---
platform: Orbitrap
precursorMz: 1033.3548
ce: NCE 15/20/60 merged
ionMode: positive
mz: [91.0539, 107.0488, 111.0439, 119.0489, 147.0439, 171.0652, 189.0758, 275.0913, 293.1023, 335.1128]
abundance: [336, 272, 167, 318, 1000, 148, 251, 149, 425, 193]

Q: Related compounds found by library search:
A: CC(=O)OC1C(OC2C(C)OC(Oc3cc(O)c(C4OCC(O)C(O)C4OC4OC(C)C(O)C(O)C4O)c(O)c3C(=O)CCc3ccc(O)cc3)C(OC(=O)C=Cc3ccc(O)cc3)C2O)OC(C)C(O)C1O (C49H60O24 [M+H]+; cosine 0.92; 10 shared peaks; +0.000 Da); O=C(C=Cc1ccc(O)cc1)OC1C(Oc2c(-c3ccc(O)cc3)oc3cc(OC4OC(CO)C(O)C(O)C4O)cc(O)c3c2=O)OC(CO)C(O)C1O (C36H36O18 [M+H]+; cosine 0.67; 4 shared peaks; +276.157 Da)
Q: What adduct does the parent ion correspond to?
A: [M+H]+
Q: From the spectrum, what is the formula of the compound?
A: C49H60O24
Q: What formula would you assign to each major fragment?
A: 147.0439 C9H7O2+; 119.0489 C8H7O+; 91.0539 C7H7+
Q: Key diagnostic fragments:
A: 147.0439 = coumaroyl acylium; 107.0488 = hydroxybenzyl; 91.0539 = benzyl/tropylium
Q: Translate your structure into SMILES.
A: CC(=O)OC1C(C)OC(OC2C(C)OC(OC3C(C)OC(c4c(O)cc(OC5OC(CO)C(O)C5O)c(C(=O)CCc5ccc(O)cc5)c4O)C(O)C3O)C(O)C2OC(=O)C=Cc2ccc(O)cc2)C(O)C1O
